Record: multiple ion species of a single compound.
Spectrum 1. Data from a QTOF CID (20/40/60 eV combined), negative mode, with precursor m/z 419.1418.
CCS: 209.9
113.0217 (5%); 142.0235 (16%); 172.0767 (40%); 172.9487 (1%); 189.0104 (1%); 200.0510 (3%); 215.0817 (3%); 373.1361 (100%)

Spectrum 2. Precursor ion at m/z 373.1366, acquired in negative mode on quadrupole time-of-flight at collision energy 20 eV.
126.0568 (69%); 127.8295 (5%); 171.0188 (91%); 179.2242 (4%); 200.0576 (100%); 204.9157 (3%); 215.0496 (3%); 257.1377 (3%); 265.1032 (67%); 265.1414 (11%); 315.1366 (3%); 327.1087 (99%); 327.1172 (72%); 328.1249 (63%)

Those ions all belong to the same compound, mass 374.1436 from 419.1418 as [M+HCOO]-, 374.1439 from 373.1366 as [M-H]-.
1. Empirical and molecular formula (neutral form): C20H20F2N2O3
2. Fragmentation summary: from the [M-H]- precursor, 328.1249 C18H17FN2O3-, 327.1172 C18H16FN2O3-, 327.1087 C19H15F2NO2-, 200.0576 C11H8N2O2-
3. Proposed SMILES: COC(C(=O)NC(C)c1ccc2c(c1)CCC(=O)N2)c1cc(F)cc(F)c1
4. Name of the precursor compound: 2-(3,5-difluorophenyl)-2-methoxy-N-[1-(2-oxo-1,2,3,4-tetrahydroquinolin-6-yl)ethyl]acetamide
